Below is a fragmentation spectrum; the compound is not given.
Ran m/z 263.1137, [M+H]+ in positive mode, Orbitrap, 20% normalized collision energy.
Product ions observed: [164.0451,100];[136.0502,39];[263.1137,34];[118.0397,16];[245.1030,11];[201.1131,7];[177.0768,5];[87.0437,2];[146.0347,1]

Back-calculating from [M+H]+, 263.1137 - 1.0073 yields a neutral mass of 262.1064 Da.
10 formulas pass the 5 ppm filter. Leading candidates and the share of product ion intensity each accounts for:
C12H14N4O3 -0.6 ppm, 100%
C12H22O2S2 +1.2 ppm, 10%
C7H15ClN8O +2.6 ppm, 58%
Evidence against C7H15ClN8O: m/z 201.1131 is matched only by C11H13N4+ from C12H14N4O3.
Top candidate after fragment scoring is C12H14N4O3 at -0.6 ppm with RDBE 8.
Main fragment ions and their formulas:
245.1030 C12H13N4O2+, loss of water (H2O)
201.1131 C11H13N4+, loss of CH2O3
177.0768 C8H9N4O+, loss of C4H6O2
118.0397 C6H4N3+, loss of C6H11NO3
The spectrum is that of 4-[methyl(7H-pyrrolo[2,3-d]pyrimidine-4-carbonyl)amino]butanoic acid, C12H14N4O3, SMILES CN(CCCC(=O)O)C(=O)c1ncnc2[nH]ccc12.
